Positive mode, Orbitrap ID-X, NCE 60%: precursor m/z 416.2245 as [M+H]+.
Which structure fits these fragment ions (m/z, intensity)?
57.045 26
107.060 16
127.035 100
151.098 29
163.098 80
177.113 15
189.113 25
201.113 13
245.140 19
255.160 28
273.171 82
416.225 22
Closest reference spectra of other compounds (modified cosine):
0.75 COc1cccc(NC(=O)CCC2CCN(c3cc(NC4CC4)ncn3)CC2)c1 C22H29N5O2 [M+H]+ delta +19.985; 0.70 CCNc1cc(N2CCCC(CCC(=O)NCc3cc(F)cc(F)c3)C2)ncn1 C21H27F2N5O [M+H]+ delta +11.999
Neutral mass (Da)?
415.2184
Elemental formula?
C22H27F2N5O
Note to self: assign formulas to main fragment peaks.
273.171 C15H21N4O+; 255.160 C15H19N4+; 163.098 C8H11N4+; 151.098 C7H11N4+; 127.035 C7H5F2+
Which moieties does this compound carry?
amide; benzene ring; piperidine; pyrimidine; aryl fluoride
Which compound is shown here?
3-{1-[6-(CYCLOPROPYLAMINO)PYRIMIDIN-4-YL]PIPERIDIN-4-YL}-N-[(2,5-DIFLUOROPHENYL)METHYL]PROPANAMIDE
Top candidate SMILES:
O=C(CCC1CCN(c2cc(NC3CC3)ncn2)CC1)NCc1cc(F)ccc1F
